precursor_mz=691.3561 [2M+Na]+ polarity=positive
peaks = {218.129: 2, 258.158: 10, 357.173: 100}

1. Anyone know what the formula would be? C17H26N4OS
2. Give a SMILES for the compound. CCC(CC)n1nc(C(=O)NC(C)(C)c2nc(C)cs2)cc1C
3. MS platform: Bruker timsTOF Pro 2
4. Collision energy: 60 eV
5. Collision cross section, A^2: 273.9
